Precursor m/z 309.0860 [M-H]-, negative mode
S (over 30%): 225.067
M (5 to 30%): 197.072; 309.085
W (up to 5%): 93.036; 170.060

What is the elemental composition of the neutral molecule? C15H13F3N2O2. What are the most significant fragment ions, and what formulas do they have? 225.067 C13H9N2O2-, 197.072 C12H9N2O-, 170.060 C11H8NO-. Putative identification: 3,3,3-trifluoro-N-[(6-phenoxypyridin-3-yl)methyl]propanamide. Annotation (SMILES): O=C(CC(F)(F)F)NCc1ccc(Oc2ccccc2)nc1. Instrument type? Bruker timsTOF Pro 2. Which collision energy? 20 eV. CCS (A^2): 174.0.
